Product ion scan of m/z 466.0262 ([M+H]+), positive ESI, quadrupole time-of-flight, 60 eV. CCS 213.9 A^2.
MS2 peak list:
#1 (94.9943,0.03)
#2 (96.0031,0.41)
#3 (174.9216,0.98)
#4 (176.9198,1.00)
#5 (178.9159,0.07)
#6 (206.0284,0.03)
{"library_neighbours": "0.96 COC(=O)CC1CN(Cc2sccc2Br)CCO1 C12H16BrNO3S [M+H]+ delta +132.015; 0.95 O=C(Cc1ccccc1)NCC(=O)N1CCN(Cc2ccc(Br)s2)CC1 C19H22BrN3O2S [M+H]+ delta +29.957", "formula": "C19H20BrN3O2S2", "smiles": "C1CN(C(=O)c2ccc3c(c2)NC(=O)CCS3)CCN1Cc1ccc(Br)s1", "name": "7-{4-[(5-bromothiophen-2-yl)methyl]piperazine-1-carbonyl}-2,3,4,5-tetrahydro-1,5-benzothiazepin-4-one"}
